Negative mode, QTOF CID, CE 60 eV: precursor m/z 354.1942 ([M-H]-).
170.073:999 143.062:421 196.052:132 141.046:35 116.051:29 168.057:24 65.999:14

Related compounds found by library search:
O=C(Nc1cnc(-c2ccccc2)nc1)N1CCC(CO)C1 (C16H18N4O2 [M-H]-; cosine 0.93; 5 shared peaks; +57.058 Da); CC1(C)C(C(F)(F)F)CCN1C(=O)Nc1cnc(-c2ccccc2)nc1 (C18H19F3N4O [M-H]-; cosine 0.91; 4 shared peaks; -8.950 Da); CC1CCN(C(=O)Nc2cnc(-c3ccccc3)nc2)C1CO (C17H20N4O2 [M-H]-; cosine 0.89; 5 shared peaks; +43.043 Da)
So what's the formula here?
C19H25N5O2
Major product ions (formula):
196.052 C11H6N3O-, 170.073 C10H8N3-
Which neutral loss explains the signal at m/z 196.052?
C8H18N2O
Can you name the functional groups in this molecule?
alcohol, tertiary amine, urea, benzene ring, piperazine, pyrimidine
Give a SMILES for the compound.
CC(O)CN1CCN(C(=O)Nc2cnc(-c3ccccc3)nc2)C(C)C1
